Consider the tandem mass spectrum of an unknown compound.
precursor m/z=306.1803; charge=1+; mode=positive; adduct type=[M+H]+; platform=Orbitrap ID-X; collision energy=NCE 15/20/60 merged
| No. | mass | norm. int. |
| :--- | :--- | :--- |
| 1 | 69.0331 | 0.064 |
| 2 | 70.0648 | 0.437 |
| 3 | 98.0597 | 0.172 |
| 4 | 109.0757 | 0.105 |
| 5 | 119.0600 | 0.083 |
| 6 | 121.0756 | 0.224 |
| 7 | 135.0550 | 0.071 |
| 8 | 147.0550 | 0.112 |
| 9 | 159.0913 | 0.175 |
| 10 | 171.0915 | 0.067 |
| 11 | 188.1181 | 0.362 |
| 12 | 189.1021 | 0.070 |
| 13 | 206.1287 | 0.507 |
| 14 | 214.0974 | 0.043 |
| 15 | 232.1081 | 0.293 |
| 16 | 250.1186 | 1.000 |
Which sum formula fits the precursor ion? C16H24N3O3+. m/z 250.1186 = C12H16N3O3+. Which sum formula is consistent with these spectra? C16H23N3O3. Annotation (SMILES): CC(C)(C)OC(=O)N1CCC(C(=O)Nc2ccccc2N)C1.
